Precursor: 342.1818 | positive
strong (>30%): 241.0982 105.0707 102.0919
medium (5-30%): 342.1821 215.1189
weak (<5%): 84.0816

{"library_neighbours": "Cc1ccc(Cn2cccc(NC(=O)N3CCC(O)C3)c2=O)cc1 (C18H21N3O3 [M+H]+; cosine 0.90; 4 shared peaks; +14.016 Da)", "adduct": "[M+H]+", "candidate_formulas": "C19H23N3O3 (+1.7 ppm), C14H23F4N3O2 (+5.5 ppm), C19H23F4N (-6.3 ppm), C12H28FN5OS2 (+7.6 ppm), C16H24F5NO (-9.6 ppm); 40 CHNOPSFCl formulas within 10 ppm", "formula": "C19H23N3O3", "fragments": "241.0982 C14H13N2O2+; 215.1189 C13H15N2O+; 105.0707 C8H9+; 102.0919 C5H12NO+; 84.0816 C5H10N+", "groups": "alcohol, urea, benzene ring, pyridine, pyrrolidine", "name": "(2R)-2-(hydroxymethyl)-N-{1-[(4-methylphenyl)methyl]-2-oxo-1,2-dihydropyridin-3-yl}pyrrolidine-1-carboxamide", "smiles": "Cc1ccc(Cn2cccc(NC(=O)N3CCCC3CO)c2=O)cc1", "instrument": "Bruker timsTOF Pro 2", "collision_energy": "20 eV", "ccs": "185.4"}
